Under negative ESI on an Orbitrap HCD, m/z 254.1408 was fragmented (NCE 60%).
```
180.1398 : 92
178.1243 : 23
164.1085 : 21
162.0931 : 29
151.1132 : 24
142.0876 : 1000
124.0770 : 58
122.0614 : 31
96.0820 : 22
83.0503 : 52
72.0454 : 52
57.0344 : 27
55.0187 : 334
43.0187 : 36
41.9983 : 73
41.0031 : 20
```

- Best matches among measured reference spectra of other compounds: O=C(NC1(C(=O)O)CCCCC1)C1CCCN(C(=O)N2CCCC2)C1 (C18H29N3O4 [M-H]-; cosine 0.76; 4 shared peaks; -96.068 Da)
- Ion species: [M-H]-
- Empirical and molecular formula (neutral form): C13H21NO4
- Determine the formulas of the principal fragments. 180.1398 C11H18NO-; 142.0876 C7H12NO2-; 124.0770 C7H10NO-; 55.0187 C3H3O-; 41.9983 CNO-
- Structural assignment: CC1CCCN(C(=O)C2CCCOC2)C1C(=O)O
